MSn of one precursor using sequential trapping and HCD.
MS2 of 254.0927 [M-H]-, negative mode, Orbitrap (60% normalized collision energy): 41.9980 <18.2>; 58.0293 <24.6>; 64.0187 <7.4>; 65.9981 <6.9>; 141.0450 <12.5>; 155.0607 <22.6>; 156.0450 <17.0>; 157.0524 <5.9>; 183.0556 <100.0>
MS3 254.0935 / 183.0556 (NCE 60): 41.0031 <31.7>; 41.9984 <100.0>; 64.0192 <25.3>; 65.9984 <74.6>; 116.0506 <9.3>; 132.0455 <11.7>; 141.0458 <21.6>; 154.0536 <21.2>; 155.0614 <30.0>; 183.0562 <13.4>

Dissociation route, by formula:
C14H12N3O2-, minus C3H5NO gives C11H7N2O-
formula	C14H13N3O2
smiles	C1N(C(C)=O)CC(C#N)C12C(=O)Nc1ccccc12
